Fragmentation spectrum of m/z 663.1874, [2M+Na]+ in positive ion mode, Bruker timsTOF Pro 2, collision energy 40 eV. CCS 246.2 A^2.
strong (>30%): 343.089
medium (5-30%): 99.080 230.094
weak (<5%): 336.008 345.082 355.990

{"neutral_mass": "320.0995", "formula": "C16H17FN2O2S", "smiles": "CC(C)(NC(=O)CNC(=O)c1ccsc1)c1ccc(F)cc1", "name": "N-[2-(4-fluorophenyl)propan-2-yl]-2-[(thiophen-3-yl)formamido]acetamide"}
